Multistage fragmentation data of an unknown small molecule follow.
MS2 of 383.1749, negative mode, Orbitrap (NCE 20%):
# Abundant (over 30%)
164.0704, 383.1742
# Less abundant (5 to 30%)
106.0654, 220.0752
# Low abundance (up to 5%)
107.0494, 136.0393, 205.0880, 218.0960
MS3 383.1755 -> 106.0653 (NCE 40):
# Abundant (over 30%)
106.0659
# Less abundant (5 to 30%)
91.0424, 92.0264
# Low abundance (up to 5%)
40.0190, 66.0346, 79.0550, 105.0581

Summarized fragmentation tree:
C25H23N2O2- -(C18H15NO2)-> C7H8N-
{"adduct": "[M-H]-", "formula": "C25H24N2O2", "smiles": "Cc1cccc(OCC(=O)NCC(c2ccccc2)c2c[nH]c3ccccc23)c1"}
